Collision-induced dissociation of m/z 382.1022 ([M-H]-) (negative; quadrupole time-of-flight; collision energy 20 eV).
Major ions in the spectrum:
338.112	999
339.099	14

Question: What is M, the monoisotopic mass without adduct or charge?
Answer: 383.1093
Question: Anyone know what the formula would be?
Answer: C17H16F3N3O4
Question: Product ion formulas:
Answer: 338.112 C16H15F3N3O2-
Question: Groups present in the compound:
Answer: carboxylic acid, amide, benzene ring, pyrazole, trifluoromethyl
Question: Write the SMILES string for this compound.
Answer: O=C(NC1CCOCC1)c1ccc(-n2ncc(C(=O)O)c2C(F)(F)F)cc1
